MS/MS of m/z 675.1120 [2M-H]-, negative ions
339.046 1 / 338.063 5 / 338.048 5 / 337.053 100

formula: C14H15ClN4O2S
instrument: Bruker timsTOF Pro 2
collision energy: 20 eV
ccs: 247.4
